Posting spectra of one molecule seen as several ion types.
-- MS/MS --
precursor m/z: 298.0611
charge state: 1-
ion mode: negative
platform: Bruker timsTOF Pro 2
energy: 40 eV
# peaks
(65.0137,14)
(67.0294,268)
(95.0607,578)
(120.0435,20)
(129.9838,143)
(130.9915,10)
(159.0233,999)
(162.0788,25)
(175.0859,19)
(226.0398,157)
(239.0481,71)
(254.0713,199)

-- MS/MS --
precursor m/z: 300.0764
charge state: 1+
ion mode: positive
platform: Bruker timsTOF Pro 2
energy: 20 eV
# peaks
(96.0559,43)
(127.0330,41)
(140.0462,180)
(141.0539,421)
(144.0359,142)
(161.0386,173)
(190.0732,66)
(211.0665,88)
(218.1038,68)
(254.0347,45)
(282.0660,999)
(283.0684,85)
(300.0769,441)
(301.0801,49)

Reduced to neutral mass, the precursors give 299.0684 from 298.0611 as [M-H]-; 299.0691 from 300.0764 as [M+H]+.
Formula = C10H13N5O4S
Fragments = from the [M-H]- precursor, 254.0713 C9H12N5O2S-, 226.0398 C7H8N5O2S-, 159.0233 C5H7N2O2S-, 95.0607 C5H7N2-, 67.0294 C3H3N2-
Smiles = CCn1nccc1S(=O)(=O)Nc1cnn(C)c1C(=O)O
Name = 4-(1-ethyl-1H-pyrazole-5-sulfonamido)-1-methyl-1H-pyrazole-5-carboxylic acid
